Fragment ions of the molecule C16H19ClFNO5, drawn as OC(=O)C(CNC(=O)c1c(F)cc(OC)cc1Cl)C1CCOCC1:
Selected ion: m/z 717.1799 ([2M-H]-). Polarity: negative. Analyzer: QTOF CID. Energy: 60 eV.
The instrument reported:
mz,intensity,formula
358.086,100,C16H18ClFNO5-
198.077,27,C9H12NO4-
143.070,7,C7H11O3-
143.074,5,
198.071,5,
202.006,3,
CCS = 247.0
